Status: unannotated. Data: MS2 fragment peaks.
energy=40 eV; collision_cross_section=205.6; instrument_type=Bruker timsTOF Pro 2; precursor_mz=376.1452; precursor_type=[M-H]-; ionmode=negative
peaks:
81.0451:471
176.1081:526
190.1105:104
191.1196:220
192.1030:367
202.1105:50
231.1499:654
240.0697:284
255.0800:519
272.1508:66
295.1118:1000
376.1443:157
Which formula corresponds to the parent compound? C17H23N5O3S. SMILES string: c1(CNS(=O)(=O)c2ccc(C(=O)N(CC)CC)cc2)nncn1C1CC1.
